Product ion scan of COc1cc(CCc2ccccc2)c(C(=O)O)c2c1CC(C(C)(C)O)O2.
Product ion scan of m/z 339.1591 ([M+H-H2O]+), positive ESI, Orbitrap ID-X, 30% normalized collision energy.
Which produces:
{"ms2": [[267.1017, 999], [321.1488, 345], [105.0696, 283], [279.1017, 265], [339.1596, 110], [201.0547, 108], [243.1015, 108], [251.1067, 74], [91.0540, 72], [293.1538, 47], [237.0910, 43], [239.1067, 35]]}
